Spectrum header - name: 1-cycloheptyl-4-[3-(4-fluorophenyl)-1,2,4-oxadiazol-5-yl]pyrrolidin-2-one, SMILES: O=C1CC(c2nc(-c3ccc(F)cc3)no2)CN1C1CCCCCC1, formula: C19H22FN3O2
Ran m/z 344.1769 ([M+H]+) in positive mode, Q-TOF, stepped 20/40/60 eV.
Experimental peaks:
major [over 30%]: 248.0840 [C12H11FN3O2+] 344.1773 [C19H23FN3O2+]. moderate [5 to 30%]: 84.0452 [C4H6NO+] 97.1019 [C7H13+] 112.0399 137.0517 [C7H6FN2+]. minor [up to 5%]: 95.0298 [C6H4F+] 191.0621 [C10H8FN2O+] 203.0620 [C11H8FN2O+] 219.0570 [C11H8FN2O2+].
Ion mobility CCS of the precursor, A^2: 187.7
